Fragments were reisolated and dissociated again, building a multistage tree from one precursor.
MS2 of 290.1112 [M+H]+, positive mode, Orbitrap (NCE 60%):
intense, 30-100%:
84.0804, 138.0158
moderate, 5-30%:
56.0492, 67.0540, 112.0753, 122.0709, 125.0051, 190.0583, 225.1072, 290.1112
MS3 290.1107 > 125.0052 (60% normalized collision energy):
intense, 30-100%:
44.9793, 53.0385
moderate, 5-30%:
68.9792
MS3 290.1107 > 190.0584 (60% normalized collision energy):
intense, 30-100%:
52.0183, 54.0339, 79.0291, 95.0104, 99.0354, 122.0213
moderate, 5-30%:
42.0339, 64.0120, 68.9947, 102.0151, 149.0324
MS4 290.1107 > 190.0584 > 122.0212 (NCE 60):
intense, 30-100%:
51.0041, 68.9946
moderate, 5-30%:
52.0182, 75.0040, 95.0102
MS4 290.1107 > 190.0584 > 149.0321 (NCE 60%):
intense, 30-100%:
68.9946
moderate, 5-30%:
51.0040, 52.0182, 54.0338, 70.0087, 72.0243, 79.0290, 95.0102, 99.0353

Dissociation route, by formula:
C12H15F3N3O2+ -(C5H8O2)-> C7H7F3N3+ -(C2H3N)-> C5H4F3N2+
- Best-fit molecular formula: C12H14F3N3O2
- Deduced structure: Cc1nc(N2CCCC(C(=O)O)C2)cc(C(F)(F)F)n1
